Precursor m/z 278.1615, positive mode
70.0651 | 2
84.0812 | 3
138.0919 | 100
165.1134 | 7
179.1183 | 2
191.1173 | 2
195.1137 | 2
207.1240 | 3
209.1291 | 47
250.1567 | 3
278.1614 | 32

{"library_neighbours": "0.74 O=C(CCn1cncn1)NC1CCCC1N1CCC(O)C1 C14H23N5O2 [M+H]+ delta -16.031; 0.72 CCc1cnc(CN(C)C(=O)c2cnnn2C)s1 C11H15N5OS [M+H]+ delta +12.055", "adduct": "[M+H]+", "neutral_mass": "277.1539", "candidate_formulas": "C13H19N5O2 (+1.3 ppm), C10H20FN5O3 (-2.9 ppm), C12H24ClN3O2 (-5.3 ppm), C8H19F4N5O (+6.0 ppm); 8 CHNOPSFCl formulas within 10 ppm", "formula": "C13H19N5O2", "smiles": "c1cn(CC2CCCN2C(=O)C2CN(C(C)=O)C2)nn1", "instrument": "Bruker timsTOF Pro 2", "collision_energy": "20 eV", "ccs": "153.8"}
